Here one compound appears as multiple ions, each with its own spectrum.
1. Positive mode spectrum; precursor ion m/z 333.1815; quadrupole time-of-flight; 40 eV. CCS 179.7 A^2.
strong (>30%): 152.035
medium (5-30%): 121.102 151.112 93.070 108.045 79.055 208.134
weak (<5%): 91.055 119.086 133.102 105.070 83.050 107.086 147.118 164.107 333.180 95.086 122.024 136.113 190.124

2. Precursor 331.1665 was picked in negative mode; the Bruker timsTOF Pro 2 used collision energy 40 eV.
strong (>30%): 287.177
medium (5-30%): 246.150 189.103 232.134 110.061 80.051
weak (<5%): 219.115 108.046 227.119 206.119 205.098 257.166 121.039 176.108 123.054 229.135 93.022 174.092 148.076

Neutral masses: 332.1742 from 333.1815 as [M+H]+; 332.1738 from 331.1665 as [M-H]-.
1. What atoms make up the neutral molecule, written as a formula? C18H24N2O4
2. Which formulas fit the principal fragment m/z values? from the [M-H]- precursor, 287.177 C17H23N2O2-; 219.115 C12H15N2O2-; 189.103 C11H13N2O-; 110.061 C6H8NO-; 80.051 C5H6N-
3. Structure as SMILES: Cn1c(C(=O)O)ccc1C(=O)N1CC2(CCOCC2)C2CCCC21
